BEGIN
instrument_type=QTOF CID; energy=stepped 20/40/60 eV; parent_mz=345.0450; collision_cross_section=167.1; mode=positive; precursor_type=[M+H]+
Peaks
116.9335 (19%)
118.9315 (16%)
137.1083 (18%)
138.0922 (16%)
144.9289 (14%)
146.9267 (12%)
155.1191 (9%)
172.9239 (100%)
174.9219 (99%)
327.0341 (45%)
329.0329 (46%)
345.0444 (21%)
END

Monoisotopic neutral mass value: 344.0372. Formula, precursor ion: C13H18BrN2O4+. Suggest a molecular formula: C13H17BrN2O4. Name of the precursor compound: 2-[1-(5-bromofuran-3-carbonyl)-3-hydroxypiperidin-3-yl]-N-methylacetamide. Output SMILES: CNC(=O)CC1(O)CCCN(C(=O)c2coc(Br)c2)C1.
